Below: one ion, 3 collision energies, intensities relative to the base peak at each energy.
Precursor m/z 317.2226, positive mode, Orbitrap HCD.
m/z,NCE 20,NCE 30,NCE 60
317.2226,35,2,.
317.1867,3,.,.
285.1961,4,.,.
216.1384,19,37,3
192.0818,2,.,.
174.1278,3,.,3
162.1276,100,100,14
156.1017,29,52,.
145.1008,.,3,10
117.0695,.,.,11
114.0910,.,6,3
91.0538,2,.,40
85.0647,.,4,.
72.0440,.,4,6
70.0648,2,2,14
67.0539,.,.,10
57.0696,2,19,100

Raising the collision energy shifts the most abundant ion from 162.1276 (C11H16N+) to 57.0696 (C4H9+).
ADDUCT: [M+H]+
FORMULA: C19H28N2O2
SMILES: CC(C)(C)C(=O)NCCC(=O)N1CCCC1Cc1ccccc1
NAME: N-[3-(2-benzylpyrrolidin-1-yl)-3-oxopropyl]-2,2-dimethylpropanamide
